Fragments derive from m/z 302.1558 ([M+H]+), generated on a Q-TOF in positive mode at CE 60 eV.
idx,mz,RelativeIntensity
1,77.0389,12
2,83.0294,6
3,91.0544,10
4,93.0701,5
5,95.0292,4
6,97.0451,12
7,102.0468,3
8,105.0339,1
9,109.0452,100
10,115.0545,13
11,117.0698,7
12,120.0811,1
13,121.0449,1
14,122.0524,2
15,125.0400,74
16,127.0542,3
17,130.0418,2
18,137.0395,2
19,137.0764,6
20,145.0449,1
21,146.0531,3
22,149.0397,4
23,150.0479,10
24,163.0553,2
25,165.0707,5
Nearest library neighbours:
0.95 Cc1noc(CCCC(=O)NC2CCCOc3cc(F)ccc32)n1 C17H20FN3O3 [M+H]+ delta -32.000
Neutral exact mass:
301.1478
Proposed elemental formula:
C18H20FNO2
Structural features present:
alcohol; secondary amine; benzene ring; aryl fluoride
Resolved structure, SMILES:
OCc1ccccc1CNC1CCCOc2cc(F)ccc21
